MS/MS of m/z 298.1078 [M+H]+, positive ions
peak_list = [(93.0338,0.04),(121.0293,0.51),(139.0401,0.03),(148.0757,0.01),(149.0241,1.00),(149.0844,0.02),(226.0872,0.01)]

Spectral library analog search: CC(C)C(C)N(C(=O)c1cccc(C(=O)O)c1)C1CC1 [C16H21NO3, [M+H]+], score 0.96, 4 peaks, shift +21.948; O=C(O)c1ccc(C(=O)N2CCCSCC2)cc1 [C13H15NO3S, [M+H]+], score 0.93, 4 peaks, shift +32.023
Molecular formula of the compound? C17H15NO4
Which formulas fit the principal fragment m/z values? 149.0241 C8H5O3+; 121.0293 C7H5O2+; 93.0338 C6H5O+
Rings/DBs: 11
Structure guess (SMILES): Cc1ccc2c(c1)OCCN2C(=O)c1cccc(C(=O)O)c1
Best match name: 3-(7-methyl-3,4-dihydro-2H-1,4-benzoxazine-4-carbonyl)benzoic acid
Instrument: Bruker timsTOF Pro 2
Energy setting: 40 eV
Collision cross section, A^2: 168.2
